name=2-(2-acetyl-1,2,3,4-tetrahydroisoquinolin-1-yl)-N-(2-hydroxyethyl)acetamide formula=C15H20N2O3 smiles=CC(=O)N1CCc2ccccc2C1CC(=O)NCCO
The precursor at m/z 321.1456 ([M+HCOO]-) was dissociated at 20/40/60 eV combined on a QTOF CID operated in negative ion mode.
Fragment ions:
100.0405:3 "C4H6NO2-";
216.1024:36 "C13H14NO2-";
233.1281:5 "C13H17N2O2-";
275.1399:100 "C15H19N2O3-"
